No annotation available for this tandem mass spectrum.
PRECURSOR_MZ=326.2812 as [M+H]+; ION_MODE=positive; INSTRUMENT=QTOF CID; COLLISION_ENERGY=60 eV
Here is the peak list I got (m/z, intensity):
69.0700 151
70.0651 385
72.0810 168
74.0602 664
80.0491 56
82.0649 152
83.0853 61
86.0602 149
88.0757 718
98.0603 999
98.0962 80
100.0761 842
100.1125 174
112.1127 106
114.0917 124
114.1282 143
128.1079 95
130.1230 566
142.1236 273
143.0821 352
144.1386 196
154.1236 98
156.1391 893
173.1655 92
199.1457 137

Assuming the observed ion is [M+H]+, M is 326.2812 - 1.0073 = 325.2739 Da.
Tolerance 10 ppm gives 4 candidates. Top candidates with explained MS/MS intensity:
C18H35N3O2 +3.1 ppm, 100%
C11H32FN9O +7.8 ppm, 35%
C13H33F2N7 -8.1 ppm, 6%
C23H35N -9.3 ppm, 19%
The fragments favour C18H35N3O2 (+3.1 ppm; RDBE 3).
Peak-by-peak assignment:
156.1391 C9H18NO+, loss of C9H18N2O
143.0821 C6H11N2O2+, loss of C12H25N
142.1236 C8H16NO+, loss of C10H20N2O
130.1230 C7H16NO+, loss of C11H20N2O
100.0761 C5H10NO+, loss of C13H26N2O; methylene-morpholinium
98.0603 C5H8NO+, loss of C13H28N2O
88.0757 C4H10NO+, loss of C14H26N2O
74.0602 C3H8NO+, loss of C15H28N2O
70.0651 C4H8N+, loss of C14H28N2O2
Fragment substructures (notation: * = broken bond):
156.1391 *CC1CN(CC(C)C)CCO1
143.0821 *C(=O)NCC1CN(*)CCO1
142.1236 *C1CN(CC(C)C)CCO1
130.1230 *CN(CCO*)CC(C)C
Record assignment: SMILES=CC(C)CN1CCOC(CNC(=O)NCCC2CCCCC2)C1; formula=C18H35N3O2
